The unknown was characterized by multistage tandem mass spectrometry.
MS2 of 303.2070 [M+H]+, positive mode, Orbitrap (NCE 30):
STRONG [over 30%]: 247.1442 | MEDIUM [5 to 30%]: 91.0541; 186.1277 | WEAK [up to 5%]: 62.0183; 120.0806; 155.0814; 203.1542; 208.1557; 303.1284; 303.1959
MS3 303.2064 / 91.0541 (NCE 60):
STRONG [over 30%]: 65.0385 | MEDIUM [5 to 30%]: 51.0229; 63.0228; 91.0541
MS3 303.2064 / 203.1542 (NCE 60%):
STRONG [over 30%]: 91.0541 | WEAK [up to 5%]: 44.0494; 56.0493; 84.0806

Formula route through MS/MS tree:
C18H27N2O2+, minus C11H20N2O2 gives C7H7+
C18H27N2O2+, minus C5H8O2 gives C13H19N2+
Formula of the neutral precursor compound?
C18H26N2O2
Molecular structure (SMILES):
CC(C)(C)OC(=O)N1CCCC12CN(Cc1ccccc1)C2
Compound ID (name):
tert-butyl 2-benzyl-2,5-diazaspiro[3.4]octane-5-carboxylate
